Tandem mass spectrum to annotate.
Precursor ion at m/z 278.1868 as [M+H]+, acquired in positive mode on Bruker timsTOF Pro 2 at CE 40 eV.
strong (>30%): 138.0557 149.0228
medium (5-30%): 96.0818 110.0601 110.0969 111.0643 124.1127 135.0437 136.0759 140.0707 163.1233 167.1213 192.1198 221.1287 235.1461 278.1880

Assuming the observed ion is [M+H]+, M is 278.1868 - 1.0073 = 277.1795 Da.
How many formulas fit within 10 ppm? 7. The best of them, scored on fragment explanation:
C8H23N9S -0.7 ppm, 70%
C15H23N3O2 +1.8 ppm, 86%
C10H24ClN7 +4.9 ppm, 74%
Going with C15H23N3O2 here - most fragments fit it, +1.8 ppm off, RDBE 6.
Interpretation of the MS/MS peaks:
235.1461 C13H19N2O2+, loss of C2H5N
221.1287 C12H17N2O2+, loss of C3H7N
163.1233 C10H15N2+, loss of C5H9NO2
140.0707 C7H10NO2+, loss of C8H14N2
138.0557 C7H8NO2+, loss of C8H16N2
136.0759 C8H10NO+, loss of C7H14N2O
124.1127 C8H14N+, loss of C7H10N2O2
110.0969 C7H12N+, loss of C8H12N2O2
110.0601 C6H8NO+, loss of C9H16N2O
Cleaved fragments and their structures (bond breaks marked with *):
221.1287 *C1CCCN(C(=O)c2coc(CCC)n2)C1*
140.0707 *C(=O)c1coc(CCC)n1
138.0557 *C(=O)c1coc(CCC)n1
124.1127 *CCCC1CN(C)CC1*
Output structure CCCc1nc(C(=O)N2CCCC3CN(C)CC32)co1, formula C15H23N3O2.
